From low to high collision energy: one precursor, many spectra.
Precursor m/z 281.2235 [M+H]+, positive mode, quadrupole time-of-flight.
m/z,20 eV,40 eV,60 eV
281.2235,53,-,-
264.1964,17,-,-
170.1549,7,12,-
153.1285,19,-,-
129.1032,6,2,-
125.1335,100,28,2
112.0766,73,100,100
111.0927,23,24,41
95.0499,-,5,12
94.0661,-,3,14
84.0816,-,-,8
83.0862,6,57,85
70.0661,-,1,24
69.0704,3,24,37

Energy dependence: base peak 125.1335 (C9H17+) at low CE -> 112.0766 (C6H10NO+) at high CE.
Which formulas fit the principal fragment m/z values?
264.1964 C16H26NO2+, 170.1549 C10H20NO+, 153.1285 C10H17O+, 125.1335 C9H17+, 112.0766 C6H10NO+, 111.0927 C6H11N2+, 95.0499 C6H7O+, 94.0661 C6H8N+
Which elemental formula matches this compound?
C16H28N2O2
Which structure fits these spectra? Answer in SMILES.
CC1CC(C(=O)NCC2(CC(N)=O)CC2)CC(C)(C)C1
